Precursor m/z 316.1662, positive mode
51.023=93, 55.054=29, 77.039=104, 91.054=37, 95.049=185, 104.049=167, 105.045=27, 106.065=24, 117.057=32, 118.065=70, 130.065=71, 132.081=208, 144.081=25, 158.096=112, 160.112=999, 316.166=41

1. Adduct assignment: [M+H]+
2. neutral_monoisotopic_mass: 315.1583
3. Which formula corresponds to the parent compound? C17H21N3O3
4. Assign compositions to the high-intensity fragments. 160.112 C11H14N+; 158.096 C11H12N+; 132.081 C9H10N+; 130.065 C9H8N+; 118.065 C8H8N+; 104.049 C7H6N+; 77.039 C6H5+; 51.023 C4H3+
5. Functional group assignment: carboxylic acid, tertiary amine, aniline nitrogen, benzene ring, piperidine
6. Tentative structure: CN(Cc1nc(C(=O)O)co1)C1CCCN(c2ccccc2)C1
7. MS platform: Orbitrap ID-X, MSn scans merged into one pseudo-MS2
8. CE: merged NCE 15/20/40/60
